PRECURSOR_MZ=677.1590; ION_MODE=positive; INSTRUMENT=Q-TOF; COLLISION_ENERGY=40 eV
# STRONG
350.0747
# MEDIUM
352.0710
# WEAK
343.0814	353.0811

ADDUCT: [2M+Na]+
FORMULA: C14H15F2N3O2S
